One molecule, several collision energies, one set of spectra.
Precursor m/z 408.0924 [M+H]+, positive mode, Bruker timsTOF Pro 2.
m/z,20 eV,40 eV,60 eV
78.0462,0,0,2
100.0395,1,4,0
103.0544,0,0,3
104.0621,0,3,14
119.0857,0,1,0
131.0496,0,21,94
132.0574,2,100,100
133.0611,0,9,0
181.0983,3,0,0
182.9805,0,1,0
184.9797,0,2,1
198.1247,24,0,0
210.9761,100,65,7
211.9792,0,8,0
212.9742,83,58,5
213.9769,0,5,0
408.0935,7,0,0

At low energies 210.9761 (C9H8BrO+) dominates the spectrum; 132.0574 (C7H6N3+) does so at high energies.
Fragments: 210.9761 C9H8BrO+; 198.1247 C9H16N3O2+; 132.0574 C7H6N3+; 131.0496 C9H7O+; 104.0621 C8H8+
Formula: C18H22BrN3O3
Name: N-(8-bromo-3,4-dihydro-2H-1-benzopyran-4-yl)-3-(3-tert-butyl-1,2,4-oxadiazol-5-yl)propanamide
Smiles: CC(C)(C)c1noc(CCC(=O)NC2CCOc3c(Br)cccc32)n1
